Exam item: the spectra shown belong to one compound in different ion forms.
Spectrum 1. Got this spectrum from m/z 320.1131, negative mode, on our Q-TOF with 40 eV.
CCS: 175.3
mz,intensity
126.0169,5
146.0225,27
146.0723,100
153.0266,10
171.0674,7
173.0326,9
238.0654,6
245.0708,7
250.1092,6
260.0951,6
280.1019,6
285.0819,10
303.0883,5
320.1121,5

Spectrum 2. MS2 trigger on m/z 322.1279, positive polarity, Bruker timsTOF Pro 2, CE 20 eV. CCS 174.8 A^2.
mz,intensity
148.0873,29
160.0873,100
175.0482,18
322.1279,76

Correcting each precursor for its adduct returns 321.1204 from 320.1131 as [M-H]-, 321.1206 from 322.1279 as [M+H]+.
formula: C15H14F3N5
fragments: from the [M+H]+ precursor, 175.0482 C7H6F3N2+, 160.0873 C9H10N3+, 148.0873 C8H10N3+
smiles: Cc1nn(C)c2ncc(CNc3cc(C(F)(F)F)ccn3)cc12
